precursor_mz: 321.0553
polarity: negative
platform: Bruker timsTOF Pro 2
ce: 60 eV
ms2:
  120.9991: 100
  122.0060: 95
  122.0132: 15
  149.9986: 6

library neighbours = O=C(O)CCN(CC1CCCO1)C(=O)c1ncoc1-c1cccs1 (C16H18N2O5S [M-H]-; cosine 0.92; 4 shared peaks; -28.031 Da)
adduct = [M-H]-
neutral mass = 322.0623
candidate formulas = C14H14N2O5S (+0.7 ppm), C12H16FO7P (+2.5 ppm), C11H12F2N2O7 (+4.1 ppm), C11H16Cl2N4O3 (+8.2 ppm); 96 CHNOPSFCl formulas within 10 ppm
formula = C14H14N2O5S
fragments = 122.0132 C5H2N2O2-, 122.0060 C6H4NS-, 120.9991 C6H3NS-
smiles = O=C(O)CC1CN(C(=O)c2ncoc2-c2cccs2)CCO1
name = 2-{4-[5-(thiophen-2-yl)-1,3-oxazole-4-carbonyl]morpholin-2-yl}acetic acid
